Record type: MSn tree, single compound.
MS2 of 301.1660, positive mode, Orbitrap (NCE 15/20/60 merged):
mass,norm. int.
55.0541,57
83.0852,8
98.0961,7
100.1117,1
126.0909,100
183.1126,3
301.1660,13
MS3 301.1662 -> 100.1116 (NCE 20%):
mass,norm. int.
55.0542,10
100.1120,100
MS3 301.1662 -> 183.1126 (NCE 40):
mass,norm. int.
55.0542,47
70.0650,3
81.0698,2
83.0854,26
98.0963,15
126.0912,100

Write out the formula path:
C16H21N4O2+ -(C10H7N3O2)-> C6H14N+
Which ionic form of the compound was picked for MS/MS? [M+H]+
MolecularFormula: C16H20N4O2
Proposed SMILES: O=C(NCc1nc(-c2ccccc2)no1)N1CCCCCC1
